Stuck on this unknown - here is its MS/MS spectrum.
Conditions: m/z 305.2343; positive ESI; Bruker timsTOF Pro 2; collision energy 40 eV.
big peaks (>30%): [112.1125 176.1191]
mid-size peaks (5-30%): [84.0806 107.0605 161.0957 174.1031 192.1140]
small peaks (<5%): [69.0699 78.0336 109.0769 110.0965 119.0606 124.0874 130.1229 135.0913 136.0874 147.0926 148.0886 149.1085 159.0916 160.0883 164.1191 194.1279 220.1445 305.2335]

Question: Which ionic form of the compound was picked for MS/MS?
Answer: [M+H]+
Question: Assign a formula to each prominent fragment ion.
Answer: 176.1191 C10H14N3+; 174.1031 C10H12N3+; 112.1125 C7H14N+
Question: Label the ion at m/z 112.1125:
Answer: C7H14N+
Question: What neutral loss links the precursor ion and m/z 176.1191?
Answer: C7H15NO
Question: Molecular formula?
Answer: C17H28N4O
Question: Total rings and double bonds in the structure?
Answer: 6
Question: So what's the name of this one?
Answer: 4,6-dimethyl-2-{3-[2-(piperidin-1-yl)ethoxy]pyrrolidin-1-yl}pyrimidine
Question: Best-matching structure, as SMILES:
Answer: C1CCN(CCOC2CCN(c3nc(C)cc(C)n3)C2)CC1
